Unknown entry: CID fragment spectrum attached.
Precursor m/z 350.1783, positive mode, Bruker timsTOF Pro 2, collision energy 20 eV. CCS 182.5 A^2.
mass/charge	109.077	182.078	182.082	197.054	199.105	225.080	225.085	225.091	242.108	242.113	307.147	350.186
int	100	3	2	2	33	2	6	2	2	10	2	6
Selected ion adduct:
[M+H]+
What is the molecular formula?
C17H21F2N5O
Inferred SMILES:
CC(NC(=O)NC1CCN(c2ccc(F)cc2F)C1)c1cnn(C)c1
